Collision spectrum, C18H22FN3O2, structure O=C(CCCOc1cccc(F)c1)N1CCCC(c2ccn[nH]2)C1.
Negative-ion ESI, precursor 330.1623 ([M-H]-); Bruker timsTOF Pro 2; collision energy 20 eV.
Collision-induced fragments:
111.025 100 (C6H4FO-); 150.104 38; 330.163 34 (C18H21FN3O2-)
